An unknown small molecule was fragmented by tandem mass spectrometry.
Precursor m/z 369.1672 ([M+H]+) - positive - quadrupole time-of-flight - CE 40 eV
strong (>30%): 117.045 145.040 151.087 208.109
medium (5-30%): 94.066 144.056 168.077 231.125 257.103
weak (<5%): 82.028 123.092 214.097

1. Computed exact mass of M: 368.1597
2. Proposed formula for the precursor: C18H21N6O3+
3. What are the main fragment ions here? 231.125 C12H15N4O+; 214.097 C12H12N3O+; 208.109 C10H14N3O2+; 168.077 C7H10N3O2+; 145.040 C8H5N2O+; 144.056 C8H6N3+; 117.045 C7H5N2+; 82.028 C4H4NO+
4. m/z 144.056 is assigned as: C8H6N3+
5. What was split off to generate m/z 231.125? C6H6N2O2
6. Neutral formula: C18H20N6O3
7. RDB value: 12
8. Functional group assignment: amide; aniline nitrogen; pyrrolidine; pyrimidine
9. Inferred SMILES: Cn1c(N2CCC(NC(=O)c3cc4cccn4cn3)C2)cc(=O)n(C)c1=O
